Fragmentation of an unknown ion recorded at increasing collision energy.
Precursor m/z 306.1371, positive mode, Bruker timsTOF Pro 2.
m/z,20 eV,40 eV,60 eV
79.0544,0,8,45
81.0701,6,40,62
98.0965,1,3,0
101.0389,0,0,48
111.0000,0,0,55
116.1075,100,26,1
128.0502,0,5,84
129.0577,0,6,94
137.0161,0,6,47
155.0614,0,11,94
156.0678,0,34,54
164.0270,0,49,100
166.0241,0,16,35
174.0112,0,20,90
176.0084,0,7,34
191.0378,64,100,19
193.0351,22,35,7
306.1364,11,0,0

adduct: [M+H]+
fragments: 191.0378 C10H8ClN2+, 174.0112 C10H5ClN+, 156.0678 C10H8N2+, 128.0502 C9H6N+, 116.1075 C6H14NO+, 111.0000 C6H4Cl+, 81.0701 C6H9+, 79.0544 C6H7+
formula: C16H20ClN3O
smiles: OCC1(CNCc2c[nH]nc2-c2ccc(Cl)cc2)CCC1
